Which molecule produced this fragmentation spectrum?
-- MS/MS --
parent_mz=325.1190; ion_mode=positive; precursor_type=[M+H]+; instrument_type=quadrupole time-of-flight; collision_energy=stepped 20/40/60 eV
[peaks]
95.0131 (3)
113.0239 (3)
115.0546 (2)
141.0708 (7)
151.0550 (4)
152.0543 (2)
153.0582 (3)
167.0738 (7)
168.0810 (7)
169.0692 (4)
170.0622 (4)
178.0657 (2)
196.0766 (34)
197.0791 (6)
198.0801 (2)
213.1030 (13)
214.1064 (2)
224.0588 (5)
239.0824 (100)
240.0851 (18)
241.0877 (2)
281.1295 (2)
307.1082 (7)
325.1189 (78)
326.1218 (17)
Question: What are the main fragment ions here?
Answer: 307.1082 C18H15N2O3+; 239.0824 C14H11N2O2+; 224.0588 C13H8N2O2+; 213.1030 C13H13N2O+; 196.0766 C13H10NO+; 168.0810 C12H10N+; 167.0738 C12H9N+; 151.0550 C12H7+
Question: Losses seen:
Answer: H2O (water) to 307.1082
Question: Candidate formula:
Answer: C18H16N2O4
Question: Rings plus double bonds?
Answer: 12
Question: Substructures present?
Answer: carboxylic acid, amide, benzene ring, pyridine
Question: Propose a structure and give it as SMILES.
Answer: c1ccc(-c2ccc3c(c2)CCO3)nc1NC(=O)C1(C(=O)O)CC1
Question: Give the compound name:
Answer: 1-{[6-(2,3-dihydro-1-benzofuran-5-yl)pyridin-2-yl]carbamoyl}cyclopropane-1-carboxylic acid
